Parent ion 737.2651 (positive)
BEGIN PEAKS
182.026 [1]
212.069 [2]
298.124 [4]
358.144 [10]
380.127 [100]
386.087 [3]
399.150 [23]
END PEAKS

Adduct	[2M+Na]+
Formula	C20H20FNO4
Fragments	380.127 C20H20FNNaO4+; 298.124 C18H17FNO2+
Groups	ester, amide, methoxy, benzene ring, aryl fluoride
Smiles	COC(=O)C1c2ccccc2CCN1C(=O)C(C)Oc1cccc(F)c1
Instrument	Bruker timsTOF Pro 2
Collision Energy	20/40/60 eV combined
Ccs	260.5
